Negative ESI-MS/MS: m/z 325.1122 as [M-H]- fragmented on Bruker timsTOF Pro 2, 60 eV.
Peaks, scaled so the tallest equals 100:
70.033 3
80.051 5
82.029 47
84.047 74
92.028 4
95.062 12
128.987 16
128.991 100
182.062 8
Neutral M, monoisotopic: 326.1197. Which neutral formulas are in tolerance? C16H20ClFN2O2 (-0.8 ppm), C12H18F4N4S (+2.0 ppm), C12H13F3N8 (-6.3 ppm), C9H19FN6O4S (+6.8 ppm); 55 CHNOPSFCl formulas within 10 ppm. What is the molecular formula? C16H20ClFN2O2. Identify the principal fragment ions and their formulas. 128.991 C6H3ClF-; 84.047 C4H6NO-; 82.029 C4H4NO-. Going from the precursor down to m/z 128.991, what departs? C10H16N2O2. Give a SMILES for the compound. O=C(NC1CCCC1N1CCC(O)C1)c1ccc(F)c(Cl)c1.
